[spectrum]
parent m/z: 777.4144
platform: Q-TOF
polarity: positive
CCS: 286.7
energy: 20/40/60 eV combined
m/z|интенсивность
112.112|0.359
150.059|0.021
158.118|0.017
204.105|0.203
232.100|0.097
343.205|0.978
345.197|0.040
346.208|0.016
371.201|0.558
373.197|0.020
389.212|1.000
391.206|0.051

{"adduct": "[2M+H]+", "formula": "C18H32N2O5S", "smiles": "CCCCS(=O)(=O)N1CCC(C(=O)NC2(C(=O)O)CCC(C)CC2)CC1", "name": "1-[1-(butane-1-sulfonyl)piperidine-4-amido]-4-methylcyclohexane-1-carboxylic acid"}
